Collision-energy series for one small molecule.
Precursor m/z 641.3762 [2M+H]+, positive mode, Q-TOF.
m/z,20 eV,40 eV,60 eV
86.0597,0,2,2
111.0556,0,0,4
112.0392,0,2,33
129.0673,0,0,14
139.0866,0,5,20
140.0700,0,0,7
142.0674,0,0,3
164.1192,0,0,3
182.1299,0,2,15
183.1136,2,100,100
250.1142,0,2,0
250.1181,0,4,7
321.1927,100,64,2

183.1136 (C9H15N2O2+) becomes the base peak at high energy, while 321.1927 (C16H25N4O3+) holds that role at low energy.
FRAGMENTS: 321.1927 C16H25N4O3+; 183.1136 C9H15N2O2+; 182.1299 C9H16N3O+; 139.0866 C7H11N2O+; 129.0673 C5H9N2O2+; 112.0392 C5H6NO2+
FORMULA: C16H24N4O3
SMILES: C1CN(C(=O)CC(=O)NCC2CC2)C(c2c(C)n[nH]c2C)CO1
